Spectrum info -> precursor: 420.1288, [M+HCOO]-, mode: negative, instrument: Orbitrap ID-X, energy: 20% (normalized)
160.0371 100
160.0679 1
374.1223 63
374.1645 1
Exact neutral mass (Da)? 375.1307. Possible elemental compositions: C18H16F3N5O (-0.3 ppm), C9H23Cl2N9O3 (+1.3 ppm), C13H26ClNO9 (+2.6 ppm), C14H25Cl2F2N3O2 (+3.8 ppm); 47 CHNOPSFCl formulas within 5 ppm. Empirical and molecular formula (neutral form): C18H16F3N5O. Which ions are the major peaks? 374.1223 C18H15F3N5O-. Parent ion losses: CH2O2 (formic acid from the adduct) to 374.1223. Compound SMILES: c1(CNC(=O)Nc2ccc(C(F)(F)F)cc2)cc(-c2cccnc2)nn1C.
